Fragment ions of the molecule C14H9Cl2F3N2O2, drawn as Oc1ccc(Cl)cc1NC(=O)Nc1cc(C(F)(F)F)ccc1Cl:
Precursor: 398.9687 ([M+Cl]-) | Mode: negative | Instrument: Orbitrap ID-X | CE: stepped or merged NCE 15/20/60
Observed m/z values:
{"masses": [132.0090, 142.0065, 161.9695, 167.9855, 193.9991, 362.9906], "heights": [13, 3, 23, 100, 3, 20], "ann": ["C7H2NO2-", "C6H5ClNO-", "", "C7H3ClNO2-", "C7H4ClF3N-", "C14H8Cl2F3N2O2-"]}
